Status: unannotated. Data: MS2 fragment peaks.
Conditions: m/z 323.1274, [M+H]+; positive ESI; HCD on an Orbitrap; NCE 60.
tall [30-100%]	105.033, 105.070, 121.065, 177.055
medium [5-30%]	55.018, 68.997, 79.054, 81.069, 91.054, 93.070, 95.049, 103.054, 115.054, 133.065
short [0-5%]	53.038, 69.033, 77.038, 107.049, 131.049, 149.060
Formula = C20H18O4
Smiles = CCC(Oc1ccc2c(C)cc(=O)oc2c1)C(=O)c1ccccc1
